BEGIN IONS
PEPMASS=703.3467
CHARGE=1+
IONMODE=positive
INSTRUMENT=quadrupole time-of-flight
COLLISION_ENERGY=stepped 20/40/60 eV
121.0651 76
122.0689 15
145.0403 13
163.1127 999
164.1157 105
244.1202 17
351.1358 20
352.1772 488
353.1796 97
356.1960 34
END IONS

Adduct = [2M+H]+
Formula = C19H21N5O2
Fragments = 352.1772 C19H22N5O2+; 163.1127 C11H15O+; 121.0651 C8H9O+
Smiles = COc1ccc(C(NC(=O)c2cccc(-n3cnnn3)c2)C(C)C)cc1
